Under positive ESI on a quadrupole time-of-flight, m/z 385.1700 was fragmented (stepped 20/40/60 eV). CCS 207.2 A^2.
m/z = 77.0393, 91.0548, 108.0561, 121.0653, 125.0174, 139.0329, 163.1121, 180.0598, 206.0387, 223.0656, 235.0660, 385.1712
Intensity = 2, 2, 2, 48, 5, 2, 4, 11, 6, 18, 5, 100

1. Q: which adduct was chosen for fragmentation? [M+H]+
2. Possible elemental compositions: C15H19F3N8O (-1.7 ppm), C20H24N4O2S (+1.9 ppm), C17H34ClO3PS (-7.2 ppm), C8H21F5N10S (+9.3 ppm), C15H29ClN2O7 (-9.4 ppm); 99 CHNOPSFCl formulas within 10 ppm
3. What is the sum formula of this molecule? C20H24N4O2S
4. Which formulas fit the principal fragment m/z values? 235.0660 C10H11N4OS+; 223.0656 C9H11N4OS+; 206.0387 C9H8N3OS+; 180.0598 C8H10N3S+; 163.1121 C11H15O+; 125.0174 C5H5N2S+; 121.0653 C8H9O+
5. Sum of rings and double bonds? 11
6. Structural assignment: CCCOc1ccc(CNC(=O)c2sc(-c3cnn(C)c3)nc2C)c(C)c1
